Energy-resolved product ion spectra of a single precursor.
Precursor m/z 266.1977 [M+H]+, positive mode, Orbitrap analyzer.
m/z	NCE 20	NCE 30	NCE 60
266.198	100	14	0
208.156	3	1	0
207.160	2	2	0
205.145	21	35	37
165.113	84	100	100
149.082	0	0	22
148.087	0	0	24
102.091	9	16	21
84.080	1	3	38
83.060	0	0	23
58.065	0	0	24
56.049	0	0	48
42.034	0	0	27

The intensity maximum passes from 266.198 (C13H24N5O+) at low energy to 165.113 (C8H13N4+) at high energy.
Formula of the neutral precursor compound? C13H23N5O. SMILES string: Cc1nnc(N2CC(C)N(CCO)C(C)C2)nc1C.
